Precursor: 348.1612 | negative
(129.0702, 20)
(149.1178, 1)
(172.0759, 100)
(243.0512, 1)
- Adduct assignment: [M-H]-
- Candidate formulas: C14H25ClFN5O2 (+1.1 ppm), C22H23NO3 (+2.0 ppm), C12H24FN7O2S (-3.3 ppm), C17H24ClN5O (+4.4 ppm), C15H28FN3OS2 (+7.7 ppm); 44 CHNOPSFCl formulas within 10 ppm
- Which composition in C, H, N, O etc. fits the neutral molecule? C22H23NO3
- Precursor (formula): C22H22NO3-
- Peak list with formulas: 172.0759 C11H10NO-; 129.0702 C10H9-
- Translate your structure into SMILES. CCC(CNC(=O)C1C2Cc3ccccc3C21)(C(=O)O)c1ccccc1
- Substance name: 2-[({1H,1aH,6H,6aH-cyclopropa[a]inden-1-yl}formamido)methyl]-2-phenylbutanoic acid
- Instrument: Bruker timsTOF Pro 2
- CE: 60 eV
- CCS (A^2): 200.7
